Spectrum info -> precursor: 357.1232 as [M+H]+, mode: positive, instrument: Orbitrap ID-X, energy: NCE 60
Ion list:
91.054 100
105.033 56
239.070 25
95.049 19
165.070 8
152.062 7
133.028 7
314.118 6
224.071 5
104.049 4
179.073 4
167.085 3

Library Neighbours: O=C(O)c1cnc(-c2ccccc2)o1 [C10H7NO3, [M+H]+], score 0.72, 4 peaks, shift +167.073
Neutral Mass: 356.1161
Formula: C22H16N2O3
Precursor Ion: C22H17N2O3+
Diagnostic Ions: 105.033 = benzoyl, 91.054 = benzyl/tropylium
Groups: ester, benzene ring
Smiles: C(=O)(OCc1ccccc1)c1cccc(-c2nnc(-c3ccccc3)o2)c1
